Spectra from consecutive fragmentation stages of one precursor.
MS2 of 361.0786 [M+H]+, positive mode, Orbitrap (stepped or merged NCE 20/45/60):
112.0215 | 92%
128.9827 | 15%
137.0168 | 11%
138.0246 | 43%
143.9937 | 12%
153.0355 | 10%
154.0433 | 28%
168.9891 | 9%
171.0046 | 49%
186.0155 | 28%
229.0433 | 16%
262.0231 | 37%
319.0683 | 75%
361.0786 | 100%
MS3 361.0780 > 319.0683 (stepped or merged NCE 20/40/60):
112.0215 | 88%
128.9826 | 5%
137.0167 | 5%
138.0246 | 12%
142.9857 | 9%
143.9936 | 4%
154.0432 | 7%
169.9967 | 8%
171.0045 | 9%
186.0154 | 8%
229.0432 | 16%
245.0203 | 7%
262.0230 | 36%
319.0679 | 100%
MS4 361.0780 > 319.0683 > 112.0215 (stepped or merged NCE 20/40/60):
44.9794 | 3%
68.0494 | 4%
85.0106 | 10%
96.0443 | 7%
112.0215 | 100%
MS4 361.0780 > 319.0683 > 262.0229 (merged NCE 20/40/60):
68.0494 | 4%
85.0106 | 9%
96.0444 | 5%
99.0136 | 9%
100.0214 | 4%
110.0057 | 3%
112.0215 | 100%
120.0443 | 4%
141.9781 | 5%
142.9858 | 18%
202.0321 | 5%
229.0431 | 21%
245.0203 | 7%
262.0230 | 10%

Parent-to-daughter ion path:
C16H17N4O2S2+ -(C2H2O)-> C14H15N4OS2+
Formula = C16H16N4O2S2
Smiles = N(c1nc(-c2sc(NC(C)=O)nc2C)cs1)c1ccccc1OC
